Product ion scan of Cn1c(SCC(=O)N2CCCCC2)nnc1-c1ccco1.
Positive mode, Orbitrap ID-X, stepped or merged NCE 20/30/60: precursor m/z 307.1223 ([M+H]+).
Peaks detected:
strong (>30%): 222.0333
medium (5-30%): 84.0806 94.0286 98.0963 108.0443 121.0395 149.0344 180.0226 307.1224
weak (<5%): 56.0494 95.0126 130.0684 150.0661 194.0381
